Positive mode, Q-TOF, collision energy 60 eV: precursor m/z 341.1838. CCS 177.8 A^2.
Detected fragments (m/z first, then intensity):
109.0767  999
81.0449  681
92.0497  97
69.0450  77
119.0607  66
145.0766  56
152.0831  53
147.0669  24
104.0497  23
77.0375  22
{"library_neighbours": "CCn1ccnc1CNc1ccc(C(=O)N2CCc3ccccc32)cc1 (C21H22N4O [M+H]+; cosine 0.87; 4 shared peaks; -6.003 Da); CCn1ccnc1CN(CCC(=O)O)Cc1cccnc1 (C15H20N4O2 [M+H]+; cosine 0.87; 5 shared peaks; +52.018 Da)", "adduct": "[M+H]+", "neutral_mass": "340.1760", "formula": "C16H20N8O", "name": "1-[1-(1-phenyl-1H-1,2,3,4-tetrazol-5-yl)ethyl]-3-[3-(1H-pyrazol-1-yl)propyl]urea", "smiles": "CC(NC(=O)NCCCn1cccn1)c1nnnn1-c1ccccc1"}
